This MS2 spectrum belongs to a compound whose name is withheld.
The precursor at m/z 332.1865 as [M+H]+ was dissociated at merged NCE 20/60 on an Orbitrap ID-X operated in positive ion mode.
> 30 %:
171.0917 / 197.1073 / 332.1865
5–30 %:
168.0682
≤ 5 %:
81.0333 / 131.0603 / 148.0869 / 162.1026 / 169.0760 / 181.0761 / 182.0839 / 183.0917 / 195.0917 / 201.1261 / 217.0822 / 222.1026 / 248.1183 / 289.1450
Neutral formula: C20H21N5
Exam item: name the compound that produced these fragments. 2-[1-(2-cyclopropylpyrimidin-4-yl)piperidin-4-yl]-1,8-naphthyridine
Annotation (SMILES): c1cnc2nc(C3CCN(c4ccnc(C5CC5)n4)CC3)ccc2c1
